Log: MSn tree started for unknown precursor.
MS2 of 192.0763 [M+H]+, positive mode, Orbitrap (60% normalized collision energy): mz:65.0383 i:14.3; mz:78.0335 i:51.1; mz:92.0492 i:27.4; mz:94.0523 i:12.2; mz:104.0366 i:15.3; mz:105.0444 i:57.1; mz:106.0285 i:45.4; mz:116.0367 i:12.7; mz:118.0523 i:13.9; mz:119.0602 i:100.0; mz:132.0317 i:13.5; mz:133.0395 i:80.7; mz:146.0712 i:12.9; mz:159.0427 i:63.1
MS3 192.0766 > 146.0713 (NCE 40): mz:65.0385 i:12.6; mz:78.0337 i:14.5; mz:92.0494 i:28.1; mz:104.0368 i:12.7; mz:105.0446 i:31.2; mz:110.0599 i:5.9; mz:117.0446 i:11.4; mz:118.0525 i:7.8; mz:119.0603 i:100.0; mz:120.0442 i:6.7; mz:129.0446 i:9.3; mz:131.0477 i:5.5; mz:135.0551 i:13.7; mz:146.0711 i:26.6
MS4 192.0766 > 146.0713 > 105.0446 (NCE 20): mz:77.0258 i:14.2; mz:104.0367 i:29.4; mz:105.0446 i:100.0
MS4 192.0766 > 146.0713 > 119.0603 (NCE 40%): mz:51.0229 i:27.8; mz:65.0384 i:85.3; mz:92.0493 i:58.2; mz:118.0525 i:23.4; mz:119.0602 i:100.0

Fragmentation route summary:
C9H10N3O2+ -(CH2O2)-> C8H8N3+ -(C2H3N)-> C6H5N2+
C9H10N3O2+ -(CH2O2)-> C8H8N3+ -(CHN)-> C7H7N2+
Formula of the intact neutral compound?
C9H9N3O2
Translate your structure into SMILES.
c1[nH]cc(-c2cnn(C)c2)c1C(=O)O
